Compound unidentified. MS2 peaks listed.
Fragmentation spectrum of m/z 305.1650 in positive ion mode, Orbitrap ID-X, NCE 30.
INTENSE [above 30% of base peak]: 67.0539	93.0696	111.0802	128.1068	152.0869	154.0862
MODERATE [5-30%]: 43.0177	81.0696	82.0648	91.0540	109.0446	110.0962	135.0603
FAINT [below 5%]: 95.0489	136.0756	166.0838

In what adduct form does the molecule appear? [M+H]+
Anyone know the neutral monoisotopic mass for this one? 304.1587
Precursor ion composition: C17H22FN2O2+
Interpreted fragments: 152.0869 C9H11FN+, 128.1068 C7H14NO+, 111.0802 C7H11O+, 93.0696 C7H9+, 67.0539 C5H7+
Write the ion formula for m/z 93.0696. C7H9+
The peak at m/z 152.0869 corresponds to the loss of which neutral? C8H11NO2
Any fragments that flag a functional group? 109.0446 = fluorobenzyl, 91.0540 = benzyl/tropylium
What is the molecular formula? C17H21FN2O2
How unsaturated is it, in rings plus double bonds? 8
Q: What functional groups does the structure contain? alcohol, urea, benzene ring, pyrrolidine, aryl fluoride
Output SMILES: O=C(NC1CC1c1cccc(F)c1)N1C2CCC1C(CO)C2
